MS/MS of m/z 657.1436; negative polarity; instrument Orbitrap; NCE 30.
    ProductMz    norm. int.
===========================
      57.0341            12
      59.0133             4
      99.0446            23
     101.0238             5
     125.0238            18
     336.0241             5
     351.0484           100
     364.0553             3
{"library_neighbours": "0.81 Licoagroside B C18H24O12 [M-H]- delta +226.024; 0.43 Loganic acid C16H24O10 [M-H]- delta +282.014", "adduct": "[M-H]-", "formula": "C31H30O16", "fragments": "351.0484 C19H11O7-; 125.0238 C6H5O3-; 101.0238 C4H5O3-; 99.0446 C5H7O2-; 57.0341 C3H5O-", "diagnostic_ions": "59.0133 = acetate or sugar cross-ring ion", "class": "Coumarin glycosides", "np_class": "Shikimates and Phenylpropanoids; Coumarins; Simple coumarins", "groups": "carboxylic acid; ester; alcohol; methoxy; glycoside; benzene ring", "smiles": "COc1cc2cc(Oc3ccc4ccc(=O)oc4c3)c(=O)oc2cc1OC1OC(COC(=O)CC(C)(O)CC(=O)O)C(O)C(O)C1O", "name": "HY-N8128", "main_family": "Thymelaeaceae"}
